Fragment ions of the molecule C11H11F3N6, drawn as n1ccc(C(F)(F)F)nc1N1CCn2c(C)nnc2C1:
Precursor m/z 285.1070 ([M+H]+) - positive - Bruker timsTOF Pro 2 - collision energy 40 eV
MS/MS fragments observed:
LARGE (above 30% of base peak): 190.059 [C7H7F3N3+], 96.056 [C4H6N3+]
MEDIUM (5-30%): 170.052 [C7H6F2N3+], 202.059 [C8H7F3N3+], 169.045, 285.107 [C11H12F3N6+], 147.016 [C5H2F3N2+], 174.027 [C6H3F3N3+]
SMALL (below 5%): 163.048, 129.026 [C5H3F2N2+]
Collision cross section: 161.0
